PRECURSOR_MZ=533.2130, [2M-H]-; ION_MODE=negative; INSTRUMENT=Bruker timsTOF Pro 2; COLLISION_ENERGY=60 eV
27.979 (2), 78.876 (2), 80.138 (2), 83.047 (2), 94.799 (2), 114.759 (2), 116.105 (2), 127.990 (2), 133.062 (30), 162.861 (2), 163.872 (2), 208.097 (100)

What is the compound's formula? C13H17NO5. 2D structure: COC(C)C(=O)Nc1ccc(OCC(=O)O)cc1C.
